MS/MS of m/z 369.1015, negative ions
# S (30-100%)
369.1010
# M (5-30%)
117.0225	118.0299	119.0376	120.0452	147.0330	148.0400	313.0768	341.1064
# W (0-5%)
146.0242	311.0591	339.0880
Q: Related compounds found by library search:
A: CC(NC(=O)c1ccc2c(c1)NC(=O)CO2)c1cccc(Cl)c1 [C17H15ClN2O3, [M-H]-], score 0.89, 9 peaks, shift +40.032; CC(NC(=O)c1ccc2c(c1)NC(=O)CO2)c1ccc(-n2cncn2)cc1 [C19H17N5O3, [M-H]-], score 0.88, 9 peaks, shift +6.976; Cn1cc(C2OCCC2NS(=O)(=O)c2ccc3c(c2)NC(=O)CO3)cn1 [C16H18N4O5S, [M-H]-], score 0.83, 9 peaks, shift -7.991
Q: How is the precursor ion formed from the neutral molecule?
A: [M-H]-
Q: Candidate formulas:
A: C20H19ClN2O3 (+1.0 ppm), C14H23FO8S (-2.7 ppm), C18H24ClO4P (-3.5 ppm), C11H24ClN6O2PS (-5.4 ppm), C11H12F2N10O3 (+7.0 ppm); 129 CHNOPSFCl formulas within 10 ppm
Q: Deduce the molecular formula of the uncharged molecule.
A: C20H19ClN2O3
Q: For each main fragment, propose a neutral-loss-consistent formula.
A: 341.1064 C19H18ClN2O2-; 313.0768 C17H14ClN2O2-; 148.0400 C8H6NO2-; 120.0452 C7H6NO-; 118.0299 C7H4NO-
Q: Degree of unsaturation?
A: 12
Q: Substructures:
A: amide; lactam; benzene ring; aryl chloride
Q: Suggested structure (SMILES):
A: C1CCC1C(NC(=O)c1ccc2c(c1)NC(=O)CO2)c1ccc(Cl)cc1
Q: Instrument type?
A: Bruker timsTOF Pro 2
Q: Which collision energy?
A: 20/40/60 eV combined
Q: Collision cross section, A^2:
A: 201.4
